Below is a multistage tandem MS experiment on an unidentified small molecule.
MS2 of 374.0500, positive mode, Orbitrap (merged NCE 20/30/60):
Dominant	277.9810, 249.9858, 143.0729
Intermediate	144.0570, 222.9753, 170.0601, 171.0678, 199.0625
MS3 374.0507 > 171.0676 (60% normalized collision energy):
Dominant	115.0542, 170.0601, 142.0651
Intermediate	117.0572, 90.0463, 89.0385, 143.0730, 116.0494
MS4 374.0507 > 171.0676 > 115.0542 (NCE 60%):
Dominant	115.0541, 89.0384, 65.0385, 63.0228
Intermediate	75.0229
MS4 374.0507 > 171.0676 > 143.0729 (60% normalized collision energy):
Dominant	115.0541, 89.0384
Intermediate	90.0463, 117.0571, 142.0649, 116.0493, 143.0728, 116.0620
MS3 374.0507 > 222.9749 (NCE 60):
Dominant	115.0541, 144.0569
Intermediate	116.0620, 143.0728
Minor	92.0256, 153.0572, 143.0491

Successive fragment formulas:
C17H17BrN3O2+ -(C6H8BrN2O)-> C11H9NO+ -(CO)-> C10H9N+
Question: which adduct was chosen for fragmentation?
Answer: [M+H]+
Question: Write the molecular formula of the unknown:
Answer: C17H16BrN3O2
Question: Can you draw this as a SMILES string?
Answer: c1ccc(Br)cc1NC(=O)c1ccc(Cn2nc(C)cc2C)o1
